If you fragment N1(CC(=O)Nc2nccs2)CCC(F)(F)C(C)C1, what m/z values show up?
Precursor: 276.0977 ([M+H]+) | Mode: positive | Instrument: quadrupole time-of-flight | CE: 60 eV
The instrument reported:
67.0546 | 9 <C5H7+>; 76.0562 | 47; 87.0608 | 25 <C5H8F+>; 102.0722 | 32 <C5H9FN+>; 108.0813 | 9; 120.0630 | 20 <C5H8F2N+>; 128.0880 | 69 <C7H11FN+>; 148.0943 | 100 <C7H12F2N+>
